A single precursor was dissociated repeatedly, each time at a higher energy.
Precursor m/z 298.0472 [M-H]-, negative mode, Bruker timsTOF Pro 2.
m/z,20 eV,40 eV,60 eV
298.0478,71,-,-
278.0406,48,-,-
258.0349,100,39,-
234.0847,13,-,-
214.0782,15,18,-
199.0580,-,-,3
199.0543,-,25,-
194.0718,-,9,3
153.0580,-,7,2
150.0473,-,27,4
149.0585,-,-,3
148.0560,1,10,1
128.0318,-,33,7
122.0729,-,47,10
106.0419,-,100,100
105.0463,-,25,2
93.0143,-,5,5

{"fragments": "278.0406 C12H9FN3O2S-; 258.0349 C12H8N3O2S-; 122.0729 C6H8N3-; 105.0463 C6H5N2-", "formula": "C12H11F2N3O2S", "smiles": "Cc1cc(C)nc(NS(=O)(=O)c2cccc(F)c2F)n1"}
